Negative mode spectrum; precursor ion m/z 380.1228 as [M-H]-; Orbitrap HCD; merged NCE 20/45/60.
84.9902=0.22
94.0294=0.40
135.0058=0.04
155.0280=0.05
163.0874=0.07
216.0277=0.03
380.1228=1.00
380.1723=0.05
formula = C18H18F3N3O3
smiles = c1c(C(=O)NCc2ccc(OC(F)(F)F)cc2)cncc1N1CCOCC1
